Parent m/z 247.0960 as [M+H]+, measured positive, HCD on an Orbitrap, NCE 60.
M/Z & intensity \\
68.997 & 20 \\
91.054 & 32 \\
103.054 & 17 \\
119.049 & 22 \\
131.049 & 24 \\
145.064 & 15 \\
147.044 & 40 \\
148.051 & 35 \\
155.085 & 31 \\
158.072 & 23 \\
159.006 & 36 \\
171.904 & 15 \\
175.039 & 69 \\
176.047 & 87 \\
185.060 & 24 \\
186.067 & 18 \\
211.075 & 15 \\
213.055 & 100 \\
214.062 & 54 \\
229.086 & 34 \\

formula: C14H14O4
smiles: CC1(C)Oc2cc3oc(=O)ccc3cc2CC1O
name: Decursinol, (-)-
main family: Apiaceae
